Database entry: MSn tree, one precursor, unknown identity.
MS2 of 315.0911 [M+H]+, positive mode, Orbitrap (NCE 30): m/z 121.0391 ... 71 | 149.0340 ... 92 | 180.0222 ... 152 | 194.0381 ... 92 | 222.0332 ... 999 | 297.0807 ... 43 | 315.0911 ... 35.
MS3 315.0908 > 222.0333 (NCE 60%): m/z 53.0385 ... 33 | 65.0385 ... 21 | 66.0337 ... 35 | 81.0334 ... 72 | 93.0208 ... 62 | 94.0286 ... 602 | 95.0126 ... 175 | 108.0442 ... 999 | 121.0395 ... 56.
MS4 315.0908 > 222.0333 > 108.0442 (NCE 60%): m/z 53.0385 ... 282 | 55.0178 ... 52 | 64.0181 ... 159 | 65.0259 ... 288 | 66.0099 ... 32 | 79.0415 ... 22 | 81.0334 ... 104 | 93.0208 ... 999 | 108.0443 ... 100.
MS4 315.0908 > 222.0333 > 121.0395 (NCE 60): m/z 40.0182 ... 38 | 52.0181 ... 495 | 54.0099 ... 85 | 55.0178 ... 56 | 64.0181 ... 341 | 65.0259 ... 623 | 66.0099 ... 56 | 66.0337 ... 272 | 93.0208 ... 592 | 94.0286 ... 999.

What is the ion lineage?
C15H15N4O2S+ -(C6H7N)-> C9H8N3O2S+
- Formula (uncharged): C15H14N4O2S
- Tentative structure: Cn1c(SCC(=O)Nc2ccccc2)nnc1-c1ccco1
